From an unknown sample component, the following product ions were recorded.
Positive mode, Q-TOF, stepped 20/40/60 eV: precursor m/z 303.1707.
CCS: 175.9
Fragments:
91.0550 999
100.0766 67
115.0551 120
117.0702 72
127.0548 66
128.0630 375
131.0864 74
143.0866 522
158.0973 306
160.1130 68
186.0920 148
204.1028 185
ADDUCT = [M+H]+
FRAGMENTS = 204.1028 C12H14NO2+, 158.0973 C11H12N+, 143.0866 C11H11+, 128.0630 C10H8+, 91.0550 C7H7+
FORMULA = C17H22N2O3
GROUPS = alcohol, urea, benzene ring, pyrrolidine
SMILES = O=C(NC1C2COCC21)N1CCC(CO)(c2ccccc2)C1
